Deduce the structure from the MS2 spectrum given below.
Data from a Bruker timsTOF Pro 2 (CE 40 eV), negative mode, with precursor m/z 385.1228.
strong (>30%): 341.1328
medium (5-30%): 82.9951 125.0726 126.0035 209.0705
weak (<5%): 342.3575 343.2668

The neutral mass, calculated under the [M-H]- assumption, is 385.1228 + 1.0073 = 386.1301 Da.
Candidates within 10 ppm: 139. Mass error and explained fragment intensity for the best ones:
C20H22N2O4S +0.1 ppm, 96%
C18H16F2N6O2 -0.5 ppm, 96%
C11H21F6N4O2P -1.4 ppm, 96%
C12H26N4O6S2 +1.8 ppm, 96%
C19H20FN4O2P -1.8 ppm, 96%
C18H16F2N6O2 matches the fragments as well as C20H22N2O4S; still, the formula is C20H22N2O4S (+0.1 ppm, RDBE 11).
Fragment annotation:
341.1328 C19H21N2O2S-, loss of carbon dioxide (CO2)
126.0035 C5H4NOS-, loss of C15H17NO3
125.0726 C6H9N2O-, loss of C14H12O3S
82.9951 C4H3S-, loss of C16H18N2O4
For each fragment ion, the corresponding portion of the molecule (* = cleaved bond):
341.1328 *c1ccc(C(=O)NC2CCN(C(=O)CCc3ccccc3)CC2)s1
126.0035 *NC(=O)c1ccc(*)s1
82.9951 *c1ccc(*)s1
What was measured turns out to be O=C(O)c1ccc(C(=O)NC2CCN(C(=O)CCc3ccccc3)CC2)s1, i.e. C20H22N2O4S.
